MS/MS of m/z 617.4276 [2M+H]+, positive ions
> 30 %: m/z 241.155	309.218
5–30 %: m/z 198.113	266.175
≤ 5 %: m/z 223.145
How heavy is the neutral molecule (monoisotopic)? 308.2100
Based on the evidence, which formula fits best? C17H28N2O3
Identify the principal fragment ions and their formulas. 309.218 C17H29N2O3+; 241.155 C12H21N2O3+; 198.113 C10H16NO3+
Compound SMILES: CN1CC(C(=O)N2CCC(COC3CCCC3)CC2)CC1=O
Instrument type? Bruker timsTOF Pro 2
Collision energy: 40 eV
Collision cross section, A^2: 258.5
